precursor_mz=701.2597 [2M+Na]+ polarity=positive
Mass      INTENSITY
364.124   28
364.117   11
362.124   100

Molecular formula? C16H22ClN3O3. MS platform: Bruker timsTOF Pro 2. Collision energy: 40 eV. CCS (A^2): 253.9.
